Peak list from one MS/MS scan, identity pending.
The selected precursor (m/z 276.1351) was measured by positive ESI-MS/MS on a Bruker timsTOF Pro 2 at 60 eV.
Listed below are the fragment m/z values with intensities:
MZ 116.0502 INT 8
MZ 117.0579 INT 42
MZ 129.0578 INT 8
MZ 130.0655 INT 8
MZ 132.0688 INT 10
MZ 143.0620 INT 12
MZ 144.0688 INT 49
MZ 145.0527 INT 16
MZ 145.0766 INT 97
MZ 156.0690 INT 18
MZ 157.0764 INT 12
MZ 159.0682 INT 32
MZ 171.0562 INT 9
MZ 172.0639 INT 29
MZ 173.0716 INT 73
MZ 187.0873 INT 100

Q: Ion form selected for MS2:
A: [M+H]+
Q: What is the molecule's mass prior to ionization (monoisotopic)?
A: 275.1270
Q: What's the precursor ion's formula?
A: C14H18N3O3+
Q: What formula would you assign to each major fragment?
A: 187.0873 C11H11N2O+, 173.0716 C10H9N2O+, 172.0639 C10H8N2O+, 159.0682 C10H9NO+, 156.0690 C10H8N2+, 145.0766 C9H9N2+, 144.0688 C9H8N2+, 117.0579 C8H7N+
Q: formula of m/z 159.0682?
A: C10H9NO+
Q: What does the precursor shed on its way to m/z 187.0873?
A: C3H7NO2
Q: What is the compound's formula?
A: C14H17N3O3
Q: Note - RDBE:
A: 8
Q: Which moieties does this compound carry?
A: amide; alcohol; methoxy; aniline nitrogen; benzene ring; pyridine
Q: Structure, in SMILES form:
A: CNC(=O)C(O)CNc1ccnc2ccc(OC)cc12
